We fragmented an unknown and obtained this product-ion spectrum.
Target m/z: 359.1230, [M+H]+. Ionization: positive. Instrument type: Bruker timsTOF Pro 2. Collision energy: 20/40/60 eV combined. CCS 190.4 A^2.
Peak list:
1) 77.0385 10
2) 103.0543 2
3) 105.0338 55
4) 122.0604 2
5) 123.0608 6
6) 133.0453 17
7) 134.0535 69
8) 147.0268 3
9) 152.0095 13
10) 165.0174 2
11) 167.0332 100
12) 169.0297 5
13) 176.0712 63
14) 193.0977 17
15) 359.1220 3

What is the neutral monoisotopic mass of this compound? 358.1151
Proposed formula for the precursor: C19H20FN2O2S+
Assigned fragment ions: 176.0712 C10H10NO2+, 167.0332 C9H8FS+, 134.0535 C9H7F+
Label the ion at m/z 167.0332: C9H8FS+
What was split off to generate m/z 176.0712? C9H10FNS
Peaks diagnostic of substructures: 105.0338 = benzoyl, 77.0385 = phenyl
What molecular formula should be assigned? C19H19FN2O2S
Ring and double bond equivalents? 11
functional_groups: amide; thioether; benzene ring; aryl fluoride
In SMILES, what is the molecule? O=C(CCNC(=O)c1ccccc1)NC1CCSc2c(F)cccc21
